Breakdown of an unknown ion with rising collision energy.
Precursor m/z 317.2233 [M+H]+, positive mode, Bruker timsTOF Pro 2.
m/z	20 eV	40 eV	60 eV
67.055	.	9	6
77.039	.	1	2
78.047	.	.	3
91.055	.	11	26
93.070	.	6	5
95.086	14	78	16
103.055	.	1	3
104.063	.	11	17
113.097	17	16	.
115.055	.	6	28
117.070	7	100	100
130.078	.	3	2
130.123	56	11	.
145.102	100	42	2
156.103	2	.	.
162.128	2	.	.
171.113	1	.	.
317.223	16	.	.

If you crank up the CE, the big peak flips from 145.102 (C11H13+) to 117.070 (C9H9+).
Proposed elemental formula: C19H28N2O2. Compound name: 1-[(4-cyclobutylphenyl)methyl]-3-[(2-methyloxan-4-yl)methyl]urea. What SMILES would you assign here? C1(C)CC(CNC(=O)NCc2ccc(C3CCC3)cc2)CCO1.
